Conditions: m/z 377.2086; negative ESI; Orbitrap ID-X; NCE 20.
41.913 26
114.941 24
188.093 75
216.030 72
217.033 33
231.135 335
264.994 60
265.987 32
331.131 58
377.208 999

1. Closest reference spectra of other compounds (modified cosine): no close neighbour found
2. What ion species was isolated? [M-H]-
3. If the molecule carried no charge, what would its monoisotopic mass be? 378.2168
4. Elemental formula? C21H26N6O
5. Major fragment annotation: 231.135 C11H15N6-; 188.093 C9H10N5-
6. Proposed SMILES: Cc1nc(NCCNC(=O)CCCc2ccccc2)cc(-n2ccnc2C)n1
